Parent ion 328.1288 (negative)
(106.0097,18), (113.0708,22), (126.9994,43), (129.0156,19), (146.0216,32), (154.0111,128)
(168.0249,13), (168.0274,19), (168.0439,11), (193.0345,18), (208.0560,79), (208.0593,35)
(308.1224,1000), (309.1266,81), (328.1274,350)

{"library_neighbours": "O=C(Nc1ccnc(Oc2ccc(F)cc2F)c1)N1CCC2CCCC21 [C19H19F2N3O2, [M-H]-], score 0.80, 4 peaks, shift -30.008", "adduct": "[M-H]-", "candidate_formulas": "C11H20N7O3P (-1.4 ppm), C15H18F3N3O2 (+2.9 ppm), C11H25Cl2N5O2 (-7.5 ppm); 48 CHNOPSFCl formulas within 10 ppm", "formula": "C15H18F3N3O2", "fragments": "308.1224 C15H16F2N3O2-; 154.0111 C7H2F2NO-; 146.0216 C6H3F3N-", "neutral_losses": "FH (hydrogen fluoride) to 308.1224", "smiles": "CN(C)C(=O)N1CCC(C(=O)Nc2cc(F)c(F)cc2F)CC1", "instrument": "Bruker timsTOF Pro 2", "collision_energy": "stepped 20/40/60 eV", "ccs": "177.7"}
